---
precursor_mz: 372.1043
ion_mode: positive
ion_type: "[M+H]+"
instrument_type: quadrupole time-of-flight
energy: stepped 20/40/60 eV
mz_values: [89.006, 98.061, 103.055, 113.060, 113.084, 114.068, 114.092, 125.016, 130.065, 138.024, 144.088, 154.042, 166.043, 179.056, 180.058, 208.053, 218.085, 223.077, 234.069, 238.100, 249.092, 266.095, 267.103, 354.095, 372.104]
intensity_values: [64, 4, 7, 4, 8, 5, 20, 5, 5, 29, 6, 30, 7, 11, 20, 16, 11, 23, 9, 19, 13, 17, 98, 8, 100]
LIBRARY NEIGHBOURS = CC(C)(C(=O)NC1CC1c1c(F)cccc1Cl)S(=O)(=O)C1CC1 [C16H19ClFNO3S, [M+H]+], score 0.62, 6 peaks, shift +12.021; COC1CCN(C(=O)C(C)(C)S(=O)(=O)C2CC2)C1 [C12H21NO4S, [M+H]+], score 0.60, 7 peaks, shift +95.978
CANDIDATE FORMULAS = C11H21ClF3NO7 (+3.1 ppm), C17H22ClNO4S (+3.3 ppm), C11H20F2N5O3PS (-6.0 ppm), C14H24Cl2FN3OS (-8.3 ppm), C8H21F3N5O4PS (-9.1 ppm); 121 CHNOPSFCl formulas within 10 ppm
FORMULA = C17H22ClNO4S
FRAGMENTS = 154.042 C8H9ClN+; 114.092 C6H12NO+; 89.006 C3H5OS+
RDBE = 7
SMILES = C1CN(C(=O)C(C)(C)S(=O)(=O)C2CC2)CC(c2cccc(Cl)c2)O1
